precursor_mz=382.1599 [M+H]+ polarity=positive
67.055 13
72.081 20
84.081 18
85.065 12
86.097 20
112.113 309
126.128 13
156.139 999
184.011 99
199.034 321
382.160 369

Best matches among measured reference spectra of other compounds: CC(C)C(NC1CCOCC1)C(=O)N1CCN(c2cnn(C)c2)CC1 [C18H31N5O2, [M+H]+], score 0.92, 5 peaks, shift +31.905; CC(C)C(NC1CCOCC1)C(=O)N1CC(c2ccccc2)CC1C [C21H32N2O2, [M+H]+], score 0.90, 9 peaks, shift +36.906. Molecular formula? C18H24FN3O3S. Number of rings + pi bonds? 8. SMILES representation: n1c(NC(=O)C(NC2CCOCC2)C(C)C)sc2cc(F)cc(OC)c12. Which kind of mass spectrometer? Bruker timsTOF Pro 2. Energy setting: stepped 20/40/60 eV. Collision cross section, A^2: 195.7.
